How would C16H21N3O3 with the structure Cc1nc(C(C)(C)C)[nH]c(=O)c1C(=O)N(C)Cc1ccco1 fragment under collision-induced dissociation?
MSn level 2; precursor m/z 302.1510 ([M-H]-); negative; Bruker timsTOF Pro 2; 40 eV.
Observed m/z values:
strong (>30%): 110.0603 [C6H8NO-] 165.1031 [C9H13N2O-] 191.0822 [C10H11N2O2-] 222.1247 [C11H16N3O2-]
medium (5-30%): 94.0289 [C5H4NO-] 136.1002 [C8H12N2-] 164.0949 [C9H12N2O-] 178.1111 240.1139 [C14H14N3O-] 256.1442 [C15H18N3O-] 284.1381 [C16H18N3O2-] 302.1504 [C16H20N3O3-]
Collision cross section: 189.7
